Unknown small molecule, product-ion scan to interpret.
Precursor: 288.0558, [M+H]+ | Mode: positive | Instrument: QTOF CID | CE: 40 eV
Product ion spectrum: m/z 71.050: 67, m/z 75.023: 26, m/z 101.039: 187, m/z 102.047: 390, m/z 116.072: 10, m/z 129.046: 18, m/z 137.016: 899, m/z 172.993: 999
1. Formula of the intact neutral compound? C13H15Cl2NO2
2. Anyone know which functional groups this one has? amide; benzene ring; aryl chloride
3. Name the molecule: N-[1-(3,4-dichlorophenyl)ethyl]oxolane-2-carboxamide
4. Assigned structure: CC(NC(=O)C1CCCO1)c1ccc(Cl)c(Cl)c1
